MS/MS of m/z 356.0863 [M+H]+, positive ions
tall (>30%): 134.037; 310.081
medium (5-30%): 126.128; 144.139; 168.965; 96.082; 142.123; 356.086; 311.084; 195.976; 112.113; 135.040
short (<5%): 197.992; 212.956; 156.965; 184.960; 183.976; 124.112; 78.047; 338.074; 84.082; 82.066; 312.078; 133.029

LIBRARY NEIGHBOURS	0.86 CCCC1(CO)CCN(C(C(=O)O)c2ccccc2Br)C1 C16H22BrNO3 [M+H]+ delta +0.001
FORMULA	C16H22BrNO3
FRAGMENTS	310.081 C15H21BrNO+, 168.965 C7H6Br+, 144.139 C8H18NO+, 134.037 C8H6O2+, 126.128 C8H16N+
SMILES	CCCC1(CO)CCN(C(C(=O)O)c2cccc(Br)c2)C1
INSTRUMENT	Bruker timsTOF Pro 2
COLLISION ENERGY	40 eV
CCS	176.4
